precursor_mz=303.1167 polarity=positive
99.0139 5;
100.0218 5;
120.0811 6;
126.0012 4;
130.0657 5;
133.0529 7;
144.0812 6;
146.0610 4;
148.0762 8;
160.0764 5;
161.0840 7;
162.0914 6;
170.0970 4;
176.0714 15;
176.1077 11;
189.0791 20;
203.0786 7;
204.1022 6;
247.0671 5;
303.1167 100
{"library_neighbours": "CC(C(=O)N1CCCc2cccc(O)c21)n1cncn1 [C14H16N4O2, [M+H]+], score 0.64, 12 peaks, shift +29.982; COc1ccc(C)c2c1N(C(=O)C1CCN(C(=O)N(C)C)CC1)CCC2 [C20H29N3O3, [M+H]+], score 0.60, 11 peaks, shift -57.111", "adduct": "[M+H]+", "neutral_mass": "302.1089", "formula": "C16H18N2O2S", "fragments": "189.0791 C11H11NO2+; 176.1077 C11H14NO+; 176.0714 C10H10NO2+; 161.0840 C10H11NO+; 148.0762 C9H10NO+", "smiles": "COc1ccc(C)c2c1N(C(=O)c1cnc(C)s1)CCC2", "instrument": "Bruker timsTOF Pro 2", "collision_energy": "20/40/60 eV combined", "ccs": "169.3"}
